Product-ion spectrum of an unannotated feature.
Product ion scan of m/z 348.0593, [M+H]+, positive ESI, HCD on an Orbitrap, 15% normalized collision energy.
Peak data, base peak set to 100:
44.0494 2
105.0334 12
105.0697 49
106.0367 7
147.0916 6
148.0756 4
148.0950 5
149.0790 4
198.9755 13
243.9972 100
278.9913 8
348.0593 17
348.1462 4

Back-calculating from [M+H]+, 348.0593 - 1.0073 yields a neutral mass of 347.0520 Da.
Allowing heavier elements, C17H18BrNO2 fits at -0.2 ppm (RDBE 9).
Major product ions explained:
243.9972 C9H11BrNO2+, loss of C8H8
198.9755 C8H8BrO+, loss of C9H11NO
148.0756 C9H10NO+, loss of C8H9BrO
105.0697 C8H9+, loss of C9H10BrNO2
105.0334 C7H5O+, loss of C10H14BrNO
Interpreted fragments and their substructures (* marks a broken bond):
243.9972 *NC(=O)COc1ccc(C)cc1Br
198.9755 *COc1ccc(C)cc1Br
148.0756 *C(=O)NC(C)c1ccccc1
105.0697 *C(C)c1ccccc1
Answer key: 2-(2-bromo-4-methylphenoxy)-N-[(1R)-1-phenylethyl]acetamide (C17H18BrNO2); SMILES Cc1ccc(OCC(=O)NC(C)c2ccccc2)c(Br)c1
